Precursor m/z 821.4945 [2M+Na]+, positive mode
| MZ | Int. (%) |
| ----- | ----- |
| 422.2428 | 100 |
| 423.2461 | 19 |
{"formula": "C23H33N3O3", "instrument": "Bruker timsTOF Pro 2", "collision_energy": "stepped 20/40/60 eV", "ccs": "278.8"}
